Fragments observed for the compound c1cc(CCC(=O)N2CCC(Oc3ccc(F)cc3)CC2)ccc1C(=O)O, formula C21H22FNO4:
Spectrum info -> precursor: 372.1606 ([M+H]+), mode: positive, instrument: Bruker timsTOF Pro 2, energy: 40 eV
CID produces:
# m/z	Abundance
84.082	1000
103.055	53
105.071	231
131.050	307
135.044	150
149.060	455
196.114	240
Ion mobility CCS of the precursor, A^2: 194.9
